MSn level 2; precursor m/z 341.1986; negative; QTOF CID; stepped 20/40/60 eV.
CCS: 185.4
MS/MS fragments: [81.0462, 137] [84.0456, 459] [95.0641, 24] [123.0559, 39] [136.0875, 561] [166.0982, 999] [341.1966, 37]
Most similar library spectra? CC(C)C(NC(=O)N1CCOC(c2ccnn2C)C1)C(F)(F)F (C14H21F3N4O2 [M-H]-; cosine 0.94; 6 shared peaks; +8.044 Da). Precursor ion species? [M-H]-. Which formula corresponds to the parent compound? C19H26N4O2. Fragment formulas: 166.0982 C8H12N3O-, 136.0875 C7H10N3-, 123.0559 C6H7N2O-, 84.0456 C4H6NO-, 81.0462 C4H5N2-. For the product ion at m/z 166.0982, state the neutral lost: C11H13NO. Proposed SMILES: c1c(C)cc(C)c(CNC(=O)N2CCOC(c3ccnn3C)C2)c1C.
